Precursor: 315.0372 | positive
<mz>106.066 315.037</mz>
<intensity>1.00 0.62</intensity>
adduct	[M+H]+
neutral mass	314.0292
candidate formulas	C7H12Cl2N6O4 (+0.7 ppm), C13H12ClFN2O2S (+2.3 ppm), C14H13ClFO3P (+7.8 ppm); 90 CHNOPSFCl formulas within 10 ppm
formula	C13H12ClFN2O2S
smiles	CC(NS(=O)(=O)c1cccc(Cl)c1F)c1ccccn1
instrument	Bruker timsTOF Pro 2
collision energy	20 eV
ccs	163.0
